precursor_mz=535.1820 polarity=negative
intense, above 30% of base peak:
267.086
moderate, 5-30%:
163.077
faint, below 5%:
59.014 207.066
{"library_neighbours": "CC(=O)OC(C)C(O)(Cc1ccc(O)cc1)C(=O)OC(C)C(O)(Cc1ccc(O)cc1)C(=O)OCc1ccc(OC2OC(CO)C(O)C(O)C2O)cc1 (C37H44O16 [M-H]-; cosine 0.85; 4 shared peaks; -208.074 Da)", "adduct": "[M-H]-", "neutral_mass": "536.1894", "formula": "C26H32O12", "class": "Organic oxygen compounds > Organooxygen compounds > Carbohydrates and carbohydrate conjugates", "groups": "ester, phenol, alcohol, glycoside, benzene ring", "smiles": "c1(O)ccc(CC(O)(C(=O)OCc2ccc(OC3OC(CO)C(O)C(O)C3O)cc2)C(C)OC(C)=O)cc1", "instrument": "Orbitrap ID-X", "collision_energy": "NCE 20%"}
